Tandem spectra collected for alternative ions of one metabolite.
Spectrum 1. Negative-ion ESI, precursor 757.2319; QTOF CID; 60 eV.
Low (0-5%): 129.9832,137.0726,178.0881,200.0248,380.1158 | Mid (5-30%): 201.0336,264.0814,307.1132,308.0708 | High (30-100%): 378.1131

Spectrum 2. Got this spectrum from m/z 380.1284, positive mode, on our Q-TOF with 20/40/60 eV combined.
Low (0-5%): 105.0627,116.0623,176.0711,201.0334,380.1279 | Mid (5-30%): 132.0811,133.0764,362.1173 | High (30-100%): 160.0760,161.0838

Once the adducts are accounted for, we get 379.1196 from 757.2319 as [2M-H]-; 379.1211 from 380.1284 as [M+H]+.
Question: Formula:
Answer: C17H21N3O5S
Question: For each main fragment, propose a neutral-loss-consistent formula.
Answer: from the [2M-H]- precursor, 378.1131 C17H20N3O5S-, 308.0708 C13H14N3O4S-, 264.0814 C12H14N3O2S-, 201.0336 C7H9N2O3S-
Question: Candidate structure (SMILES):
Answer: O=S(=O)(c1cnn(C2CCOC2)c1)N(C)c1cccc(CCC(=O)O)c1
